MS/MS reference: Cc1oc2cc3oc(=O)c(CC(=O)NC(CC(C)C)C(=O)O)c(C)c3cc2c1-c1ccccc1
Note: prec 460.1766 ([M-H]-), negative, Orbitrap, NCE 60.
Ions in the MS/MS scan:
(130.086 100) (82.029 33) (261.090 11) (166.086 7) (82.065 6) (138.092 5) (303.100 4) (123.033 4) (275.106 4)
